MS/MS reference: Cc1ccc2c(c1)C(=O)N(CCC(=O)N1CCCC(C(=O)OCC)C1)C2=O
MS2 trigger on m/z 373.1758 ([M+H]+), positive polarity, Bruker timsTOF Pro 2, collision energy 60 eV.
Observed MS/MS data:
84.0815 | 7.4 [C5H10N+]
91.0548 | 7.5 [C7H7+]
112.0762 | 2.5 [C6H10NO+]
116.0502 | 2.1 [C8H6N+]
118.0418 | 2.2 [C8H6O+]
119.0496 | 6.8 [C8H7O+]
144.0453 | 3.8 [C9H6NO+]
146.0607 | 2.3 [C9H8NO+]
147.0446 | 20.4 [C9H7O2+]
174.0554 | 100.0 [C10H8NO2+]
